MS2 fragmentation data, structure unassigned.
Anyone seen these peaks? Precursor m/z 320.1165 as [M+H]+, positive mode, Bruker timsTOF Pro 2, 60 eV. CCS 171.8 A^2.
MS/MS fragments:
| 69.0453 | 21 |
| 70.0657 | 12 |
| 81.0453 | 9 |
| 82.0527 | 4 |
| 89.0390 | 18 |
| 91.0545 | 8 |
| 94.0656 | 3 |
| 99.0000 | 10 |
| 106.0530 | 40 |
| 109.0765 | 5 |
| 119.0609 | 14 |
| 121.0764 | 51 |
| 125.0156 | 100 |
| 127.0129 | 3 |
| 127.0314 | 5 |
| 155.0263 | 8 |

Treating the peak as [M+H]+ leaves a neutral of 320.1165 - 1.0073 = 319.1092 Da.
Formula: C16H18ClN3O2, +1.5 ppm, RDBE 9 (one of 56 candidates at 10 ppm).
Can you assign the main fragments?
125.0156 C7H6Cl+, loss of C9H13N3O2; chlorobenzyl
121.0764 C7H9N2+, loss of C9H10ClNO2
119.0609 C7H7N2+, loss of C9H12ClNO2
106.0530 C6H6N2+, loss of C10H13ClNO2
89.0390 C7H5+, loss of C9H14ClN3O2
70.0657 C4H8N+, loss of C12H11ClN2O2; pyrrolinium (proline/pyrrolidine immonium)
69.0453 C3H5N2+, loss of C13H14ClNO2
Fragment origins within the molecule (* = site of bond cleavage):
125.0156 *Cc1c(*)cccc1Cl
121.0764 *CCCC(*)c1ncc[nH]1
119.0609 *CCCC(*)c1ncc[nH]1
106.0530 *CCC(*)c1ncc[nH]1
These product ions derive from COc1cccc(Cl)c1CC(=O)N1CCCC1c1ncc[nH]1, molecular formula C16H18ClN3O2.
